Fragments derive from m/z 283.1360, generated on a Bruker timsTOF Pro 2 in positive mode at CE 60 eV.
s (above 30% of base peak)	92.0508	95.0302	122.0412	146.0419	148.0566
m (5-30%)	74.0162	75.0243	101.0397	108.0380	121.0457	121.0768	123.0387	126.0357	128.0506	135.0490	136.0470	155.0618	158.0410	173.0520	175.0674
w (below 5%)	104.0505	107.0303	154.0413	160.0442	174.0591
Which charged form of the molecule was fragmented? [M+H]+
Mass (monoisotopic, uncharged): 282.1281
Possible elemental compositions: C15H22O3S (-0.9 ppm), C16H15FN4 (+2.3 ppm), C15H20ClFN2 (-4.2 ppm), C10H17F3N4O2 (-5.8 ppm); 21 CHNOPSFCl formulas within 10 ppm
Neutral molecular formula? C16H15FN4
What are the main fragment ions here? 146.0419 C9H5FN+; 121.0768 C7H9N2+; 95.0302 C6H4F+; 92.0508 C6H6N+; 75.0243 C6H3+
Functional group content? benzene ring, pyridine, pyrazole, aryl fluoride
Compound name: N-{[1-(4-fluorophenyl)-1H-pyrazol-4-yl]methyl}-3-methylpyridin-2-amine
Inferred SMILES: Cc1cccnc1NCc1cnn(-c2ccc(F)cc2)c1
